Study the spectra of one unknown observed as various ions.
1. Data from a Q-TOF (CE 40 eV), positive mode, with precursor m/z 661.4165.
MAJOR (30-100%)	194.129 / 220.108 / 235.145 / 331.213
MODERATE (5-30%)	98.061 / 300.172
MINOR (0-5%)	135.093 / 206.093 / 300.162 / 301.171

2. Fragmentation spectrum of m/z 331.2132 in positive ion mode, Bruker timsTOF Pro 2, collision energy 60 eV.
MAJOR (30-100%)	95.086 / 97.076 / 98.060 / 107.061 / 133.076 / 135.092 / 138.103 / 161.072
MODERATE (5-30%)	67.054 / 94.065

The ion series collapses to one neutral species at 330.2046 from 661.4165 as [2M+H]+, 330.2059 from 331.2132 as [M+H]+.
{"formula": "C18H26N4O2", "fragments": "from the [2M+H]+ precursor, 331.213 C18H27N4O2+; 300.172 C17H22N3O2+; 235.145 C13H19N2O2+; 220.108 C11H14N3O2+; 194.129 C10H16N3O+", "smiles": "Cc1c(C2C(C(=O)NCC3=CCCCC3)CC(=O)N2C)cnn1C"}
